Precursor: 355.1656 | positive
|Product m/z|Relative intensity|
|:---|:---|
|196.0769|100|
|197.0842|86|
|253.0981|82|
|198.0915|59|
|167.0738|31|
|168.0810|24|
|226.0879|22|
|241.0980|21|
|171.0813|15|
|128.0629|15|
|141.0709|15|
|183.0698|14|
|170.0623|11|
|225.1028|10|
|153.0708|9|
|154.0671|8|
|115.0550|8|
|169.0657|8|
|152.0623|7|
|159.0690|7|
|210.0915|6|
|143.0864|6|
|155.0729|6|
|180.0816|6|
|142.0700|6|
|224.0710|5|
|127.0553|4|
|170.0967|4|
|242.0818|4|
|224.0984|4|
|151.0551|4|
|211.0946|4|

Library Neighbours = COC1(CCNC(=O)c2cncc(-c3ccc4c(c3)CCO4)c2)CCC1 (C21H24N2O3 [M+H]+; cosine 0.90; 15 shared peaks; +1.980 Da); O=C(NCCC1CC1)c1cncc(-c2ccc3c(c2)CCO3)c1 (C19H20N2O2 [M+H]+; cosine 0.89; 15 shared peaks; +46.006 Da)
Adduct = [M+H]+
Neutral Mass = 354.1580
Formula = C20H22N2O4
Precursor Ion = C20H23N2O4+
Rdbe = 11
Smiles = C(=O)(c1cncc(-c2ccc3c(c2)CCO3)c1)N(CCC(=O)O)C(C)C
Instrument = Bruker timsTOF Pro 2
Collision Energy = 60 eV
Ccs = 191.9
